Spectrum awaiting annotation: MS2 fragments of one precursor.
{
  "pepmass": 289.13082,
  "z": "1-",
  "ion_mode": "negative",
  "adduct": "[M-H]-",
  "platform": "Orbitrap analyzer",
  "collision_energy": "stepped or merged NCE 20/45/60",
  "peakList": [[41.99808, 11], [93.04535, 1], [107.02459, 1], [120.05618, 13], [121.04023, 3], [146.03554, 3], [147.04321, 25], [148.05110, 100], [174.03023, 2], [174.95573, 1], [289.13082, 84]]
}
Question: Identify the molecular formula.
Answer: C14H18N4O3
Question: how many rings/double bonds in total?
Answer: 8
Question: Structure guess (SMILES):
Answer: O=C(CN1CCCC1CO)Nc1ccc2[nH]c(=O)[nH]c2c1
